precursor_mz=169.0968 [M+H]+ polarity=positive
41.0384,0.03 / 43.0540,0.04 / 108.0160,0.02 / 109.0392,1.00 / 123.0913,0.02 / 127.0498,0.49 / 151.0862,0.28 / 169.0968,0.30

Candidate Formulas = C8H12N2O2 (-2.1 ppm)
Formula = C8H12N2O2
Precursor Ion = C8H13N2O2+
Smiles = Cc1cc(C(=O)O)nn1C(C)C
Instrument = Orbitrap ID-X
Collision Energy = 30% (normalized)
